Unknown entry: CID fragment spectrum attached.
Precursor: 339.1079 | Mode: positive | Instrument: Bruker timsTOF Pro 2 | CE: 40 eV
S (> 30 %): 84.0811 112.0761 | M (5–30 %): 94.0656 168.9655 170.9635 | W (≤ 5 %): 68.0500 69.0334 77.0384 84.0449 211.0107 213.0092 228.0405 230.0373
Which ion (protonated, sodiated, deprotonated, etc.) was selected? [M+H]+. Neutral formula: C16H23BrN2O. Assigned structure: CC(C)(CNC(=O)C1CCNCC1)c1ccccc1Br.
